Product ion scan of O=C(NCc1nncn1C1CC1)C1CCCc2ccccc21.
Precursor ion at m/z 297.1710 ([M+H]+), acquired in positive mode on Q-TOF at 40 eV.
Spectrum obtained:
131.0865 1.00 C10H11+,
139.0987 0.53 C6H11N4+,
110.0722 0.41 C5H8N3+,
122.0720 0.21 C6H8N3+,
91.0551 0.15 C7H7+,
116.0625 0.05 C9H8+,
129.0700 0.04 C10H9+,
97.0518 0.03 C3H5N4+
CCS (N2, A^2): 170.4
